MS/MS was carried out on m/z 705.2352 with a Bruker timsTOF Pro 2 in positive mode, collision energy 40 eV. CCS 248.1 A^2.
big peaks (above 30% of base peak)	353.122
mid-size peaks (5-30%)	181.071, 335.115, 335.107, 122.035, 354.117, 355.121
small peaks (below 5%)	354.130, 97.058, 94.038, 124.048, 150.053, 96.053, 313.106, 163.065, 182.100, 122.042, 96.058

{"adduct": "[2M+H]+", "neutral_mass": "352.1147", "formula": "C16H15F3N4O2", "smiles": "Nc1nccnc1C(=O)N1CC(O)CC1c1cccc(C(F)(F)F)c1"}
